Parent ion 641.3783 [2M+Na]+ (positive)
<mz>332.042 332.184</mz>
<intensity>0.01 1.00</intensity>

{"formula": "C17H27NO4", "rdbe": "5", "instrument": "Bruker timsTOF Pro 2", "collision_energy": "40 eV", "ccs": "251.0"}
